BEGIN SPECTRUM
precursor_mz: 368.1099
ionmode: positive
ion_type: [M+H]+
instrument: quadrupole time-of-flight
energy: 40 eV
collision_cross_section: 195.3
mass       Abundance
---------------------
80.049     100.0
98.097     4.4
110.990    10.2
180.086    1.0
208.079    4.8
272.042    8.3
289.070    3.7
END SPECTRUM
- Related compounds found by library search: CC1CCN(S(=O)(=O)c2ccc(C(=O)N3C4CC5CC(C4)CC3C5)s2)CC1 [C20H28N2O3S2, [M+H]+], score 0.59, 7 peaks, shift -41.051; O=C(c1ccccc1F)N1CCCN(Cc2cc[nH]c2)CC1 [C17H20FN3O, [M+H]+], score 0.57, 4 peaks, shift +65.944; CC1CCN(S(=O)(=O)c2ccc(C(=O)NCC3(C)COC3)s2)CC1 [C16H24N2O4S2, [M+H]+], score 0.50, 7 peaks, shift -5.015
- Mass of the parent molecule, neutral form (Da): 367.1024
- Formula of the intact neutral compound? C16H21N3O3S2
- Structure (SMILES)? CC1CCN(S(=O)(=O)c2ccc(C(=O)NCc3ccc[nH]3)s2)CC1
